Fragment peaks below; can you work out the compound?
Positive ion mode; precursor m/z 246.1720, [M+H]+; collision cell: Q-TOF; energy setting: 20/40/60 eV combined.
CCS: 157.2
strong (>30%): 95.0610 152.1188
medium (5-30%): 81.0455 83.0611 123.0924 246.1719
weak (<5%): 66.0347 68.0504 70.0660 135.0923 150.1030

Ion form [M+H]+; neutral M computed as 246.1720 - 1.0073 = 245.1647.
Q: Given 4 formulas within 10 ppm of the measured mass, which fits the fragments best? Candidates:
C10H20FN5O -1.9 ppm, 93%
C13H19N5 +2.8 ppm, 96%
C12H24ClN3 -4.7 ppm, 3%
C12H23NO4 +8.2 ppm, 0%
Best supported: C13H19N5, mass error +2.8 ppm, RDBE 7.
Fragment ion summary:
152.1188 C8H14N3+, loss of C5H6N2
135.0923 C8H11N2+, loss of C5H9N3
123.0924 C7H11N2+, loss of C6H9N3
95.0610 C5H7N2+, loss of C8H13N3
83.0611 C4H7N2+, loss of C9H13N3
81.0455 C4H5N2+, loss of C9H15N3
70.0660 C4H8N+, loss of C9H12N4
Structure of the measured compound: 1-[(3-methyl-1H-pyrazol-4-yl)methyl]-3-(1H-pyrazol-5-yl)piperidine, C13H19N5, Cc1n[nH]cc1CN1CCCC(c2ccn[nH]2)C1.
